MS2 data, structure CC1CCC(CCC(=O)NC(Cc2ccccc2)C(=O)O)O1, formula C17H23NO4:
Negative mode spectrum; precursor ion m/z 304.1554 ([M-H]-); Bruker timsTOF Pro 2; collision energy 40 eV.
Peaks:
abundant (30-100%): [164.072; 147.045; 103.055]
less abundant (5-30%): [91.055; 72.008]
low abundance (0-5%): [112.076]
